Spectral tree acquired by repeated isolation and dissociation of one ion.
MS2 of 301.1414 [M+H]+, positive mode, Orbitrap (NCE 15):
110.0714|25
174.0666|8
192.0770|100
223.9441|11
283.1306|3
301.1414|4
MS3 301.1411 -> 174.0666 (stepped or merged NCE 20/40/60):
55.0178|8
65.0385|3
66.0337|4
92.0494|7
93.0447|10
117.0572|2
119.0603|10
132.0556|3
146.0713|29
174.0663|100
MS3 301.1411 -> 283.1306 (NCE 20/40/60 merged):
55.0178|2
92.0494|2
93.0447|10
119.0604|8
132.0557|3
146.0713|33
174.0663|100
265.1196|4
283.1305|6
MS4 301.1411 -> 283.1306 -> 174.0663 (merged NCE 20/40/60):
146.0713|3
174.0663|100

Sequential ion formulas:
C14H17N6O2+ -(C5H9N3O)-> C9H8N3O+
C14H17N6O2+ -(H2O)-> C14H15N6O+ -(C5H7N3)-> C9H8N3O+
Suggest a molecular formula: C14H16N6O2. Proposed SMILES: O=C(CCC(=O)NN=Cc1ccc[nH]1)NN=Cc1ccc[nH]1.
